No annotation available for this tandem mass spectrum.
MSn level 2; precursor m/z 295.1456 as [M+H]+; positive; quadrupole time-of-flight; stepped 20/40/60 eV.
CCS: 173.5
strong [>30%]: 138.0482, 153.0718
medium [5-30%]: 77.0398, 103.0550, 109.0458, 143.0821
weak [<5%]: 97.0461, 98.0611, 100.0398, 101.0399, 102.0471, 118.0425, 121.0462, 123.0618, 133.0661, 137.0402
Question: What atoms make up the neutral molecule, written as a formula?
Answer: C15H19FN2O3
Question: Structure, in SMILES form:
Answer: COc1ccc(F)cc1C(C)NC(=O)C1CC(=O)N(C)C1
